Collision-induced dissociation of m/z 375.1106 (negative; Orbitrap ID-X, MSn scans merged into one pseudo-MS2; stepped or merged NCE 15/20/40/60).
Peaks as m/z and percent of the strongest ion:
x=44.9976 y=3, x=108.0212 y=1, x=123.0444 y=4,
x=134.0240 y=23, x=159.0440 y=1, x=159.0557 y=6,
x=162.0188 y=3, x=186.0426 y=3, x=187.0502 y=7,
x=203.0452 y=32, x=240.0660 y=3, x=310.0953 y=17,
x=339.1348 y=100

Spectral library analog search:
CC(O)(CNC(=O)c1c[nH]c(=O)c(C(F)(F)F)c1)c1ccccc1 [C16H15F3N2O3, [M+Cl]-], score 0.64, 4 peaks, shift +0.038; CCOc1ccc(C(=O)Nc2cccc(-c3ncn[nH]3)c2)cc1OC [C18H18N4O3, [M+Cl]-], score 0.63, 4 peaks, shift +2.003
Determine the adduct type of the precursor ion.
[M+Cl]-
Candidate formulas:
C13H21N6O3P (-0.2 ppm), C20H21FN2S (+0.7 ppm), C12H25FN4O2S2 (+2.7 ppm), C19H20N2O4 (-3.3 ppm); 30 CHNOPSFCl formulas within 5 ppm
Write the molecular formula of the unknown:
C19H20N2O4
Which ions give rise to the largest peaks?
339.1348 C19H19N2O4-, 310.0953 C17H14N2O4-, 203.0452 C10H7N2O3-, 186.0426 C10H6N2O2-, 159.0557 C9H7N2O-, 123.0444 C7H7O2-
What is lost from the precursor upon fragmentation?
ClH (hydrogen chloride) to 339.1348
Annotation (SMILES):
CCOc1ccc(-c2n[nH]c(C)c2Oc2cccc(OC)c2)c(O)c1
